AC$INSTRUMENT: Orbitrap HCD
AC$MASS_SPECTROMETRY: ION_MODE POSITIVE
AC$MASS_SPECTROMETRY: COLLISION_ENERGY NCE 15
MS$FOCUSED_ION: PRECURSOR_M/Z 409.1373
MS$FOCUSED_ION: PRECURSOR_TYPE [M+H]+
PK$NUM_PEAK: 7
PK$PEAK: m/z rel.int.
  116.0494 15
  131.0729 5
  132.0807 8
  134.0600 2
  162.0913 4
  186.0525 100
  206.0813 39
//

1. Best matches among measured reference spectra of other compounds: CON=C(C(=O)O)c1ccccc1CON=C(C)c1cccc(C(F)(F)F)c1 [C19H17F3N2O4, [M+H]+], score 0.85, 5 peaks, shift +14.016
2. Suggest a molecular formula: C20H19F3N2O4
3. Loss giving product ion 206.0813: C9H8F3NO
4. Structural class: Trifluoromethylbenzenes
5. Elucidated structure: N(OC)=C(C(=O)OC)c1ccccc1CON=C(C)c1cccc(C(F)(F)F)c1
6. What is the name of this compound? Trifloxystrobin
